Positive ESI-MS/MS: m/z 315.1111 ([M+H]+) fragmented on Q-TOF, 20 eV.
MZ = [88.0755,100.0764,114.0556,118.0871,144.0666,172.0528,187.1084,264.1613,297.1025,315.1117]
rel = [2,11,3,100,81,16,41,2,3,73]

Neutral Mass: 314.1033
Precursor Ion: C14H20ClN2O4+
Fragments: 187.1084 C8H15N2O3+; 144.0666 C6H10NO3+; 118.0871 C5H12NO2+
Formula: C14H19ClN2O4
Smiles: O=C(NCCOc1cccc(Cl)c1)N1CCOC(CO)C1
